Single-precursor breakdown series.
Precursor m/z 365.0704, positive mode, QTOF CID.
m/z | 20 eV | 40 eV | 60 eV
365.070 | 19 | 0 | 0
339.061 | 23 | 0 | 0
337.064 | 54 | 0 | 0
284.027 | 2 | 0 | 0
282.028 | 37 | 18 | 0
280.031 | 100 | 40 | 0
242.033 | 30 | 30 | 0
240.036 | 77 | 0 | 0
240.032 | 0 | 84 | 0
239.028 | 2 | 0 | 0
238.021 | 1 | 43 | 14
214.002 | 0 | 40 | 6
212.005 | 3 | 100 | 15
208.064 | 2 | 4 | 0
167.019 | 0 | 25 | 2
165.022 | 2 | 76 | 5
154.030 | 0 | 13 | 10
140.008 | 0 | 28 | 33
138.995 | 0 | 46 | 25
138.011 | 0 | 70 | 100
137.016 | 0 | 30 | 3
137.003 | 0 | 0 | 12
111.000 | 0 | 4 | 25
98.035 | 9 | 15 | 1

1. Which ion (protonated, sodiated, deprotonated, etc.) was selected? [M+H]+
2. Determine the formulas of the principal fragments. 280.031 C12H11ClN3OS+; 240.036 C10H11ClN3S+; 238.021 C10H9ClN3S+; 212.005 C8H7ClN3S+; 165.022 C6H5N4S+; 111.000 C6H4Cl+
3. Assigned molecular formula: C13H13ClN8OS
4. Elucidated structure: CCn1c(SCC(=O)Nc2nnn[nH]2)nnc1-c1cccc(Cl)c1
